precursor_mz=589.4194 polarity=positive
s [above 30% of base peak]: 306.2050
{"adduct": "[2M+Na]+", "formula": "C16H29NO3", "instrument": "Bruker timsTOF Pro 2", "collision_energy": "60 eV", "ccs": "251.8"}
